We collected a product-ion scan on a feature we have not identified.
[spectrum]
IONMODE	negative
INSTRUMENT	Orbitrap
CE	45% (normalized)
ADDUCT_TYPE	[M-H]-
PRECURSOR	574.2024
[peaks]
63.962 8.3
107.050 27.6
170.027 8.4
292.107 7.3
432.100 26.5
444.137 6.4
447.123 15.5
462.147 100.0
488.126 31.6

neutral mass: 575.2090
formula: C31H33N3O6S
groups: amide, methoxy, sulfonamide, carbamate, benzene ring, indole
name: zafirlukast
smiles: COc1cc(C(=O)NS(=O)(=O)c2ccccc2C)ccc1Cc1cn(C)c2ccc(NC(=O)OC3CCCC3)cc12
